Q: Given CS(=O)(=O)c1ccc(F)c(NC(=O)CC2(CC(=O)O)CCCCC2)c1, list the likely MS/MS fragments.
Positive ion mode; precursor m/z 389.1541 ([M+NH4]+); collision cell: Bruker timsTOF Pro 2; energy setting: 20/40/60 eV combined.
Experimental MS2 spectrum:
mass/charge	I
81.071	15
93.070	7
95.086	28
111.050	3
123.081	33
141.093	4
183.103	34
188.018	7
190.034	7
216.012	8
270.098	6
312.109	19
326.122	12
354.118	100
354.154	3
372.128	22
CCS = 190.9
